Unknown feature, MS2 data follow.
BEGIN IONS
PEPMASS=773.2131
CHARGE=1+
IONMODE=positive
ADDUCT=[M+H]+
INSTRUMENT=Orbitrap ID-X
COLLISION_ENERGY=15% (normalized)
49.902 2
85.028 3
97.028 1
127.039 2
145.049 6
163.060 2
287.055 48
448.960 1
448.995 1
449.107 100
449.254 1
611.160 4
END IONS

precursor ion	C33H41O21+
fragments	611.160 C27H31O16+; 449.107 C21H21O11+; 287.055 C15H11O6+; 145.049 C6H9O4+
formula	C33H40O21
smiles	O=c1c(OC2OC(CO)C(O)C(O)C2OC2OC(CO)C(O)C(O)C2O)c(-c2ccc(O)cc2)oc2cc(OC3OC(CO)C(O)C(O)C3O)cc(O)c12
name	Kaempferol 3-sophoroside-7-glucoside
reported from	Equisetum ramosissimum, Crocus sativus, among others
